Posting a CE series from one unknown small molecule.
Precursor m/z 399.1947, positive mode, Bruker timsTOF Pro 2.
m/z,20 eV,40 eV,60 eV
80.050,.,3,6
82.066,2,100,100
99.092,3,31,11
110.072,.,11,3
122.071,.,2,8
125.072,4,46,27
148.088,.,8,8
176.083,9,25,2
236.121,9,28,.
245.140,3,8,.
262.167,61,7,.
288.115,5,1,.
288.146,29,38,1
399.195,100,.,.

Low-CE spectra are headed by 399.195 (C20H24FN6O2+); high-CE spectra are headed by 82.066 (C5H8N+).
ADDUCT: [M+H]+
FRAGMENTS: 288.146 C14H18N5O2+, 236.121 C12H15FN3O+, 110.072 C5H8N3+, 99.092 C5H11N2+, 82.066 C5H8N+
FORMULA: C20H23FN6O2
SMILES: Cc1c(-c2cc(CN3CCC(NC(=O)Nc4ccc(F)cc4)C3)on2)cnn1C
